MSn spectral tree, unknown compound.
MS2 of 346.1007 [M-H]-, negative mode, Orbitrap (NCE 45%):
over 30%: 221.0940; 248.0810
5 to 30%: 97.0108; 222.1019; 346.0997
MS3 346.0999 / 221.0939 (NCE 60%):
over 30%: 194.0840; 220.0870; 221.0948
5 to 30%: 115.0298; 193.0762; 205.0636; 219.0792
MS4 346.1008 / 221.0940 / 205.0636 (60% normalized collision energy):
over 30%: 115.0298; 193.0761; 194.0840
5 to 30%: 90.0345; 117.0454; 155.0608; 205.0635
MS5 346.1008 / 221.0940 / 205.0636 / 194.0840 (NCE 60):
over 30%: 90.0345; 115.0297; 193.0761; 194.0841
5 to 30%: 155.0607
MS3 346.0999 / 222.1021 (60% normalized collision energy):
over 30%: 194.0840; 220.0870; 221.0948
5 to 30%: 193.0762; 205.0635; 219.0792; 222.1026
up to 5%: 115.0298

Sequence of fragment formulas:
C20H16N3OS-, minus C6H4OS gives C14H12N3-
Q: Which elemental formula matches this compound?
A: C20H17N3OS
Q: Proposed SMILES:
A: Cc1ccc2nc(-c3ccc(NC(=O)Cc4cccs4)cc3)[nH]c2c1
